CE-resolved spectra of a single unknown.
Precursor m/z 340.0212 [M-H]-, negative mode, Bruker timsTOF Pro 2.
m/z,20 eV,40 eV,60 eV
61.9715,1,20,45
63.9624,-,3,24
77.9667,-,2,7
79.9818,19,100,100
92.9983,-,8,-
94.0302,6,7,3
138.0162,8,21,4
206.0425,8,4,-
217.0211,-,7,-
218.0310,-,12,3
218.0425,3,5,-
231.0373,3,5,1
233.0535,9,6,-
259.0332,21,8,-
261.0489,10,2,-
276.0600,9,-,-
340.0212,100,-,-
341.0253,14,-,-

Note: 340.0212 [C13H8F2N3O4S-] is the top peak at low CE, replaced by 79.9818 [H2NO2S-] once the energy is high.
Fragments	261.0489 C13H7F2N2O2-; 259.0332 C13H5F2N2O2-; 79.9818 H2NO2S-; 63.9624 O2S-; 61.9715 NOS-
Formula	C13H9F2N3O4S
Smiles	Fc1cc(-c2noc(-c3cc(S(N)(=O)=O)c(C)o3)n2)ccc1F
Name	5-[3-(3,4-difluorophenyl)-1,2,4-oxadiazol-5-yl]-2-methylfuran-3-sulfonamide
